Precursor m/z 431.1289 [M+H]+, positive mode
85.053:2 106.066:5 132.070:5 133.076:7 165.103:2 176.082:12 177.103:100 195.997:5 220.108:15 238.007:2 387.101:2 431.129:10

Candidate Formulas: C16H29Cl2F4O2P (-0.5 ppm), C17H29F2O4PS2 (+0.8 ppm), C21H20ClFN4O3 (+1.9 ppm), C11H21ClF2N10O2S (-2.3 ppm), C23H27O2PS2 (+6.1 ppm); 254 CHNOPSFCl formulas within 10 ppm
Formula: C21H20ClFN4O3
Smiles: O1CCN(c2ccc(CNC(=O)c3c(-c4c(F)cccc4Cl)noc3C)cn2)CC1
Instrument: Bruker timsTOF Pro 2
Collision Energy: 40 eV
Ccs: 203.8
